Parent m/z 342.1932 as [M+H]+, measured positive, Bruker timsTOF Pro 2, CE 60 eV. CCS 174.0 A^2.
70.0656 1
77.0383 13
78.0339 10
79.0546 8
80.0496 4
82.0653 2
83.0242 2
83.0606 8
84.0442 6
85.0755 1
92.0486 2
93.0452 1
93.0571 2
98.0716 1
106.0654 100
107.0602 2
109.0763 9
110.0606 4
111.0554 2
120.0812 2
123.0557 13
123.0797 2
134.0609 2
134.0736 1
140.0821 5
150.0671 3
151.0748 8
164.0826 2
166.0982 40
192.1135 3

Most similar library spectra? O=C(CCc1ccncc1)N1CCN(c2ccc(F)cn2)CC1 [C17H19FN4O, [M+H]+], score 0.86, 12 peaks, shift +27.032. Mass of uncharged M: 341.1852. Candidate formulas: C15H24FN5O3 (-1.2 ppm), C18H23N5O2 (+2.2 ppm), C10H27N7O4S (+4.1 ppm), C13H29FN3O4P (-6.0 ppm); 32 CHNOPSFCl formulas within 10 ppm. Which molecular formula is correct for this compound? C18H23N5O2. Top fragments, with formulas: 166.0982 C8H12N3O+; 123.0557 C6H7N2O+; 106.0654 C7H8N+. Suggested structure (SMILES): COc1cc(C)nc(N2CCN(C(=O)CCc3ccncc3)CC2)n1.
